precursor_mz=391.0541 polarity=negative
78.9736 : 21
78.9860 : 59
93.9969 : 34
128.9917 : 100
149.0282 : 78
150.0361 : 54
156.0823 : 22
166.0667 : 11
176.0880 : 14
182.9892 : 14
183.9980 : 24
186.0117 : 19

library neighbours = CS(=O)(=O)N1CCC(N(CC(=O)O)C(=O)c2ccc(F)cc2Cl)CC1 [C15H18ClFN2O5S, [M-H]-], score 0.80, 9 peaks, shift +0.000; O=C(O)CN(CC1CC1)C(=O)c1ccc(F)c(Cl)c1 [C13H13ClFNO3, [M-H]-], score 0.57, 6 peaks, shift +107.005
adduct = [M-H]-
candidate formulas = C12H21FO9S2 (+0.7 ppm), C15H18ClFN2O5S (+1.2 ppm), C14H15F3N4O2S2 (+6.4 ppm); 221 CHNOPSFCl formulas within 10 ppm
formula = C15H18ClFN2O5S
precursor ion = C15H17ClFN2O5S-
fragments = 183.9980 C8H4ClFNO-, 150.0361 C8H5FNO-, 128.9917 C6H3ClF-, 93.9969 CH4NO2S-, 78.9860 CH3O2S-, 78.9736 HNO2S-
smiles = CS(=O)(=O)N1CCC(N(CC(=O)O)C(=O)c2ccc(F)c(Cl)c2)CC1
instrument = Bruker timsTOF Pro 2
collision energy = 60 eV
ccs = 185.0
